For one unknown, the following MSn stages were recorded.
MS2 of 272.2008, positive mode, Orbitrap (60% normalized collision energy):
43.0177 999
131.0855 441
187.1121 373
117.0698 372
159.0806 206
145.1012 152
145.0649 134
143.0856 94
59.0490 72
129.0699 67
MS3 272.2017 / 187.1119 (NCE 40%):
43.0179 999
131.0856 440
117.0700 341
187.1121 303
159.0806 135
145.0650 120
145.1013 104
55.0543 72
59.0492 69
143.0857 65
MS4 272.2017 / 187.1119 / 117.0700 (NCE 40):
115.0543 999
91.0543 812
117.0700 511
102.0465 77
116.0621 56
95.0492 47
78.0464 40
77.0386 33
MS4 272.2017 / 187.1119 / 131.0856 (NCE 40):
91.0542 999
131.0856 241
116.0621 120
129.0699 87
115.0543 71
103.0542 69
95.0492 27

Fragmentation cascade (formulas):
C18H26NO+, minus C5H11N gives C13H15O+, minus C4H6O gives C9H9+
C18H26NO+, minus C5H11N gives C13H15O+, minus C3H4O gives C10H11+
Precursor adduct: [M+H]+. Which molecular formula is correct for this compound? C18H25NO. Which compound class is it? Benzenoids / Tetralins. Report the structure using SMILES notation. CC1(CCN2CCCCC2)C(=O)CCc2ccccc21. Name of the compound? Nepinalone.
